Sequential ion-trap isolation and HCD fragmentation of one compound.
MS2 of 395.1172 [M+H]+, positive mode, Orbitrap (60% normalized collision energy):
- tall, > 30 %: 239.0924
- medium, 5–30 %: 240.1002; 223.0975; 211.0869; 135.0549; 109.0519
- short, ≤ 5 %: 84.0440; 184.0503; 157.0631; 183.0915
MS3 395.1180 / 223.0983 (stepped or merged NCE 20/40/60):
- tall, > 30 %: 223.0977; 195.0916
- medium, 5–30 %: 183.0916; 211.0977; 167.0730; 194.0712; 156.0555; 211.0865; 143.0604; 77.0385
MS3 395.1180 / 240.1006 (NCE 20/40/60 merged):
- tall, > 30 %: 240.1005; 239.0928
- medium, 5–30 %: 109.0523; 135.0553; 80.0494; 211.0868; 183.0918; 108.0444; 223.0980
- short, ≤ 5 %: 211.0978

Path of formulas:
C20H19N4O3S+, minus C7H8O3S gives C13H11N4+
C20H19N4O3S+, minus C7H7O2S gives C13H12N4O+
- Best-fit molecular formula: C20H18N4O3S
- Structure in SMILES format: c1cc(C)ccc1S(=O)(=O)c1c(Nc2ccccc2)[nH]n2c(=O)cc(C)nc12
